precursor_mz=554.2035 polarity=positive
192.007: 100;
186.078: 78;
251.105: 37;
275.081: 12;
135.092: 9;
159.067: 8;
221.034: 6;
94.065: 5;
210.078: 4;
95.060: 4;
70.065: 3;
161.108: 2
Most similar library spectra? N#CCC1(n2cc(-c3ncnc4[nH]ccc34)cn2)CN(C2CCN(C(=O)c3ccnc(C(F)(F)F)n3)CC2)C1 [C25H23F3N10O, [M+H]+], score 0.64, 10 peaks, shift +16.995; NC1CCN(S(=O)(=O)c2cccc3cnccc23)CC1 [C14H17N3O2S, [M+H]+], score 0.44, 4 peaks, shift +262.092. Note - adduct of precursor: [M+H]+. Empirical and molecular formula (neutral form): C26H23F4N9O. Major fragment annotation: 275.081 C12H11F4N2O+; 192.007 C7H2F4NO+; 186.078 C9H8N5+; 159.067 C8H7N4+; 135.092 C8H11N2+. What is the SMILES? N#CCC1(n2cc(-c3ncnc4[nH]ccc34)cn2)CN(C2CCN(C(=O)c3ccnc(C(F)(F)F)c3F)CC2)C1. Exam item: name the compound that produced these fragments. Itacitinib. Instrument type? Orbitrap ID-X. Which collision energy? NCE 60%.
